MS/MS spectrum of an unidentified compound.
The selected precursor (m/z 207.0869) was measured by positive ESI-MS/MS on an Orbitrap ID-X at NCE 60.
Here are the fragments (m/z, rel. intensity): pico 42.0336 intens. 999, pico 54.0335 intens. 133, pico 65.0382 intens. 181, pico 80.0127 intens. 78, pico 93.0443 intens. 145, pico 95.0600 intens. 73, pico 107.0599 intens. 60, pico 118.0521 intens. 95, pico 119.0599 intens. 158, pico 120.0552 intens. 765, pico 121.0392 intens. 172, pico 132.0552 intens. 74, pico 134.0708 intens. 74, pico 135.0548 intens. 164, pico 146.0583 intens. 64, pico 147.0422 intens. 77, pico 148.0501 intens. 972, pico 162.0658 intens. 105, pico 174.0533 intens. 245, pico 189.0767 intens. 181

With [M+H]+ as the ion type, we get M = 207.0869 - 1.0073 = 206.0796.
Neutral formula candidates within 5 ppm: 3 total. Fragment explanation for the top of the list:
C9H18OS2 -1.4 ppm, 0%
C8H14O6 +2.8 ppm, 0%
C9H10N4O2 -3.6 ppm, 100%
The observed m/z 93.0443 matches C5H5N2+, which is contained in C9H10N4O2 and absent from C8H14O6.
C9H10N4O2 (-3.6 ppm, RDBE 7) gives the best fit to the product ions.
So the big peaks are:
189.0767 C9H9N4O+, loss of water (H2O)
174.0533 C8H6N4O+, loss of CH5O
146.0583 C7H6N4+, loss of C2H5O2
132.0552 C7H6N3+, loss of C2H5NO2
93.0443 C5H5N2+, loss of C4H6N2O2
Suggested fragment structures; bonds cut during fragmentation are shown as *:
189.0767 *C(=O)c1cn(C)nc1-c1cnn(C)c1
Answer: C9H10N4O2, Cn1cc(-c2nn(C)cc2C(=O)O)cn1
